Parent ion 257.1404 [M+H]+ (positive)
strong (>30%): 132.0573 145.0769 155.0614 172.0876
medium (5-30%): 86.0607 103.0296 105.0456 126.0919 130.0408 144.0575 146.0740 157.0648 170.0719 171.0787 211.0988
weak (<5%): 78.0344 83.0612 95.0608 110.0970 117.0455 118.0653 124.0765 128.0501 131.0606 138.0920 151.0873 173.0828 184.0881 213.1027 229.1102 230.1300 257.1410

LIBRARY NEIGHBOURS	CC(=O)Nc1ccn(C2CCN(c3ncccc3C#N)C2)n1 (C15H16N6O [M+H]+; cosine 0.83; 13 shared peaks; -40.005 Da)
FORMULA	C14H16N4O
FRAGMENTS	172.0876 C10H10N3+, 155.0614 C10H7N2+, 145.0769 C9H9N2+, 132.0573 C7H6N3+, 130.0408 C7H4N3+
SMILES	N#Cc1ccncc1N1CCC(N2CCCC2=O)C1
INSTRUMENT	Bruker timsTOF Pro 2
COLLISION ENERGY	40 eV
CCS	160.8
